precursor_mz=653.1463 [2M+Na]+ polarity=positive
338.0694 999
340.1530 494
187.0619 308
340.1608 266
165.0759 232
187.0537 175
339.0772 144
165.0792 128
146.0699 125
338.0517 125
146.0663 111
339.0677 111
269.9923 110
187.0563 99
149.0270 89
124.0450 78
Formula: C14H13N5O2S
Smiles: O=C(NCc1nnc2n1CCC2)c1cc(-c2cccs2)on1
Instrument: Bruker timsTOF Pro 2
Collision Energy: 60 eV
Ccs: 241.2
